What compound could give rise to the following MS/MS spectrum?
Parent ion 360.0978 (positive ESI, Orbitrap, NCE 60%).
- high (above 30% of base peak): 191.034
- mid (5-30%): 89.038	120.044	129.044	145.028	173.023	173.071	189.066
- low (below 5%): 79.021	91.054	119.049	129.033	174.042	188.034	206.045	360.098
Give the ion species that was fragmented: [M+H]+. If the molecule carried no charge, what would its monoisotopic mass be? 359.0906. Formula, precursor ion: C20H14N3O4+. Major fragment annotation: 145.028 C9H5O2+, 120.044 C7H6NO+, 119.049 C8H7O+. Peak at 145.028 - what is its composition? C9H5O2+. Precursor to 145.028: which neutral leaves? C11H9N3O2. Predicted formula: C20H13N3O4. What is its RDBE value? 16. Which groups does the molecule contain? benzene ring. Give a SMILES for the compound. CCc1nc2cc(-c3noc(-c4cc5ccccc5oc4=O)n3)ccc2o1. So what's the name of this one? 3-[3-(2-ethyl-1,3-benzoxazol-5-yl)-1,2,4-oxadiazol-5-yl]-2H-chromen-2-one.
